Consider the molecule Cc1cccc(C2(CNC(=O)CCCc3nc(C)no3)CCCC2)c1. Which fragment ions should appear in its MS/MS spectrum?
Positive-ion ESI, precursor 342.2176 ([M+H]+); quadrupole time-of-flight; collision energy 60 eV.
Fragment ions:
s [>30%]	105.0707 [C8H9+]
m [5-30%]	77.0398 [C6H5+] 79.0558 [C6H7+] 103.0552 [C8H7+]
w [<5%]	81.0713 [C6H9+] 83.0252 [C3H3N2O+] 125.0717 [C6H9N2O+] 131.0864 [C10H11+]
CCS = 187.2
